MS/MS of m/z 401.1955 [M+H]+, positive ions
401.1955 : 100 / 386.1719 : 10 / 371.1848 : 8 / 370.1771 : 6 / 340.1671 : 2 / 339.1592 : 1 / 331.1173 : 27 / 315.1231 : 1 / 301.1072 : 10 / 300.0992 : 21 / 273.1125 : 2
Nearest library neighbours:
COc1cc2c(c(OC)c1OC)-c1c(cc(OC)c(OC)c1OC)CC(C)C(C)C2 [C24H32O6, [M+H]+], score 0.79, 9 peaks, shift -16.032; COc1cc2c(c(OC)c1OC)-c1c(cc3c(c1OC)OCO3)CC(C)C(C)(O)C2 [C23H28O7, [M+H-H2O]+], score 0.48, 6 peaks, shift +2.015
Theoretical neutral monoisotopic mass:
400.1886
Which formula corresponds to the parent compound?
C23H28O6
Best-matching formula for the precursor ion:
C23H29O6+
For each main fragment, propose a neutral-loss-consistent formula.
386.1719 C22H26O6+, 371.1848 C22H27O5+, 331.1173 C18H19O6+, 301.1072 C17H17O5+, 300.0992 C17H16O5+
Chemical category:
Hydrolyzable tannins
To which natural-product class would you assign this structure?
Shikimates and Phenylpropanoids; Lignans; Dibenzocyclooctadienes lignans
Any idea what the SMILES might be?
COc1cc2c(c(OC)c1OC)-c1c(cc3c(c1OC)OCO3)CC(C)C(C)C2
What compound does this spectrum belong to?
Schisandrin B
source_family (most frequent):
Schisandraceae
Instrument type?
Orbitrap ID-X
CE:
NCE 20
